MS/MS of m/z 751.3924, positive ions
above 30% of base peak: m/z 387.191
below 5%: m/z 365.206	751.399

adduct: [2M+Na]+
formula: C20H24N6O
fragments: 387.191 C20H24N6NaO+
instrument: Bruker timsTOF Pro 2
collision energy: 20 eV
ccs: 274.2
